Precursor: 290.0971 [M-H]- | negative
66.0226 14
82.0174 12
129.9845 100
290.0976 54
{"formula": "C14H17N3O2S", "precursor_ion": "C14H16N3O2S-", "smiles": "Cc1cc(C)c2c(c1)N(S(=O)(=O)c1cn[nH]c1)CCC2", "instrument": "Bruker timsTOF Pro 2", "collision_energy": "20/40/60 eV combined", "ccs": "166.4"}
